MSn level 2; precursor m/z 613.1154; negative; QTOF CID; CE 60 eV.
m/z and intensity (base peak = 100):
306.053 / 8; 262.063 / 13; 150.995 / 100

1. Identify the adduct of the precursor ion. [2M-H]-
2. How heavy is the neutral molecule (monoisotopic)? 307.0611
3. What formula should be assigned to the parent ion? C30H27Cl2N2O8-
4. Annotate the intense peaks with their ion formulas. 306.053 C15H13ClNO4-, 262.063 C14H13ClNO2-, 150.995 C8H4ClO-
5. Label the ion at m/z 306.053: C15H13ClNO4-
6. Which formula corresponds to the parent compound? C15H14ClNO4
7. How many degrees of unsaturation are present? 9
8. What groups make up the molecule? carboxylic acid; amide; benzene ring; piperidine; furan; aryl chloride
9. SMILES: O=C(O)C1CCCN(C(=O)c2cc3cc(Cl)ccc3o2)C1
